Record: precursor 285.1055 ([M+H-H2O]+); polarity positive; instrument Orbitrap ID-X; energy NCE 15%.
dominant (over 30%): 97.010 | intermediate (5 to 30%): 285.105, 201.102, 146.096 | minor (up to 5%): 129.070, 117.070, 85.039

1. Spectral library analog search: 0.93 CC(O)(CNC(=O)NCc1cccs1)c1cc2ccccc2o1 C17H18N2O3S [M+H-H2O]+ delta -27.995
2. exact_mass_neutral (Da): 302.1089
3. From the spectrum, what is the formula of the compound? C16H18N2O2S
4. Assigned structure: O=C(NCc1cccs1)NCC1(O)CCc2ccccc21
